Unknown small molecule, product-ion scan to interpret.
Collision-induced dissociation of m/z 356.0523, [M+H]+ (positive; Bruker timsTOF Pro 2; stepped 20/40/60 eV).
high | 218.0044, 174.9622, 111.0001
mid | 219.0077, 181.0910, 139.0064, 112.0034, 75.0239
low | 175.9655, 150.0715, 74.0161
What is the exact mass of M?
355.0445
Which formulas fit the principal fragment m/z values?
150.0715 C9H9FN+; 111.0001 C6H4Cl+
Fragment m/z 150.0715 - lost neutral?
C7H7ClO3S
So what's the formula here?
C16H15ClFNO3S
What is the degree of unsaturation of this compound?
9
SMILES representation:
O=S(=O)(c1ccccc1Cl)N1CCOCC1c1cccc(F)c1
What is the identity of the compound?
4-(2-chlorobenzenesulfonyl)-3-(3-fluorophenyl)morpholine
